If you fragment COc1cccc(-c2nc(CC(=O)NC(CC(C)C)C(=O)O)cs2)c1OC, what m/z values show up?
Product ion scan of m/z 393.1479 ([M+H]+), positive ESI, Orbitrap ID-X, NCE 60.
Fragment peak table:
Peak m/z: 44.979 70.995 86.096 164.071 203.040 219.035 234.059 262.053
I(rel): 10 63 11 49 7 6 100 10
ann: - - [C5H12N+] - [C11H9NOS+] [C11H9NO2S+] [C12H12NO2S+] [C13H12NO3S+]
